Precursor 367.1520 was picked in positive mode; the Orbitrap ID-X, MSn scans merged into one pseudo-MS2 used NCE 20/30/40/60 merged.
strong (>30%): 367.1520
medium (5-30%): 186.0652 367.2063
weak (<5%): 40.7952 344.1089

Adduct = [M+Na]+
Neutral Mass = 344.1624
Formula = C20H24O5
Fragments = 186.0652 C10H11NaO2+
Rdbe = 9
